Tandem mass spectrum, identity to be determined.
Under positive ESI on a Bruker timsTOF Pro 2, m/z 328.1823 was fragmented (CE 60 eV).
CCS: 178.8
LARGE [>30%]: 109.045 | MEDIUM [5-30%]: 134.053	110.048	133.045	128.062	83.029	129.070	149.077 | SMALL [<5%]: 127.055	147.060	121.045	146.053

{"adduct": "[M+H]+", "neutral_mass": "327.1747", "precursor_ion": "C19H23FN3O+", "fragments": "134.053 C9H7F+; 133.045 C9H6F+; 109.045 C7H6F+", "diagnostic_ions": "109.045 = fluorobenzyl", "formula": "C19H22FN3O", "rdbe": "10", "groups": "amide, tertiary amine, benzene ring, pyridine, aryl fluoride", "smiles": "CN(CC(=O)NCc1cccnc1)C(c1ccc(F)cc1)C1CC1"}
